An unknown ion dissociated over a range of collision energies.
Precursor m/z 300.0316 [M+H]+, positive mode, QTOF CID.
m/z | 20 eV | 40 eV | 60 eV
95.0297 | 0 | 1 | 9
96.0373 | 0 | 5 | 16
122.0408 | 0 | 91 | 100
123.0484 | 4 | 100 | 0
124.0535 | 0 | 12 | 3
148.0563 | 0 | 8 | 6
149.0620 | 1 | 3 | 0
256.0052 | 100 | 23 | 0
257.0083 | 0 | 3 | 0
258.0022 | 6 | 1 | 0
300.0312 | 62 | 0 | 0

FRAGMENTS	256.0052 C8H6F4NO2S+; 123.0484 C7H6FN+; 96.0373 C6H5F+
FORMULA	C10H9F4NO3S
SMILES	O=S(=O)(c1cc(F)ccc1N1CC(O)C1)C(F)(F)F
